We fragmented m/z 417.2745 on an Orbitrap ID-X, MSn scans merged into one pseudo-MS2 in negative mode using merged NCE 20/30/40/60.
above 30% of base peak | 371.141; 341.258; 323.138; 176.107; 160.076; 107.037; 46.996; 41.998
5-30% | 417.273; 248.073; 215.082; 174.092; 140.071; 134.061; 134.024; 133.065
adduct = [M-H]-
formula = C24H38N2O4
smiles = COC(=O)C(CC(C)C)NC(=O)C(CC(C)C)NC(=O)c1ccc(C(C)(C)C)cc1
